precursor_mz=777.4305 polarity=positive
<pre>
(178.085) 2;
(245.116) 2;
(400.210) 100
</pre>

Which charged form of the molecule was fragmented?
[2M+Na]+
Suggest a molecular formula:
C21H31NO5
Name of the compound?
3-{2-[5-methyl-2-(propan-2-yl)phenoxy]-N-(oxan-4-yl)propanamido}propanoic acid
Elucidated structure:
Cc1ccc(C(C)C)c(OC(C)C(=O)N(CCC(=O)O)C2CCOCC2)c1
Instrument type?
Bruker timsTOF Pro 2
Collision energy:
40 eV
CCS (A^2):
272.9
